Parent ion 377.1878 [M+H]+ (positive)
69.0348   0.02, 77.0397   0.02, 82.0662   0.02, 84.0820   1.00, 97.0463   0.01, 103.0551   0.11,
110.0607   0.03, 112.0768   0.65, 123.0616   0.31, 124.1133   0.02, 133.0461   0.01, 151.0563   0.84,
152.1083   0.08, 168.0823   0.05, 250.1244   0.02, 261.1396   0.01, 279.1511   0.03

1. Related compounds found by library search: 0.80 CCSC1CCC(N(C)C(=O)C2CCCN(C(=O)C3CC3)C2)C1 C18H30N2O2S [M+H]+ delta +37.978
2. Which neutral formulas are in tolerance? C20H25FN2O4 (+1.8 ppm), C20H28N2O3S (-4.1 ppm), C11H24F4N8S (+6.5 ppm), C20H26ClFN4 (-6.6 ppm), C18H33O4PS (-8.5 ppm); 78 CHNOPSFCl formulas within 10 ppm
3. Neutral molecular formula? C20H25FN2O4
4. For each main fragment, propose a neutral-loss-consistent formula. 168.0823 C9H11FNO+; 151.0563 C9H8FO+; 123.0616 C8H8F+; 112.0768 C6H10NO+; 84.0820 C5H10N+
5. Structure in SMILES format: O=C(NCCc1cc(F)cc2c1OCOC2)C1CCCN(C(=O)C2CC2)C1
6. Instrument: Bruker timsTOF Pro 2
7. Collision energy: 60 eV
8. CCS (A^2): 183.3
